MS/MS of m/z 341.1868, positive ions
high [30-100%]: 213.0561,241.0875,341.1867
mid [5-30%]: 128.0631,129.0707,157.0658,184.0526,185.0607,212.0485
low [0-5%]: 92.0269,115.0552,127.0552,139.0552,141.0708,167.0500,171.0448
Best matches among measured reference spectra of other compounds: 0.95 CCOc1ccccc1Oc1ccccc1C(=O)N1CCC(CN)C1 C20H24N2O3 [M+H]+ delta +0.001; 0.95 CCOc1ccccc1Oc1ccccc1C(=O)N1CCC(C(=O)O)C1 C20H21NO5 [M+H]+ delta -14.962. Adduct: [M+H]+. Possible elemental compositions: C14H30Cl2N4O (-0.4 ppm), C20H24N2O3 (+2.4 ppm), C16H30ClFO4 (-6.3 ppm); 41 CHNOPSFCl formulas within 10 ppm. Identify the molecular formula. C20H24N2O3. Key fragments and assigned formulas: 241.0875 C15H13O3+, 213.0561 C13H9O3+, 185.0607 C12H9O2+, 184.0526 C12H8O2+, 157.0658 C11H9O+. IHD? 10. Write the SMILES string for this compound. CCOc1ccccc1Oc1ccccc1C(=O)N1CCC(N)CC1. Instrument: Bruker timsTOF Pro 2. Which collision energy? stepped 20/40/60 eV. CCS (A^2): 180.2.
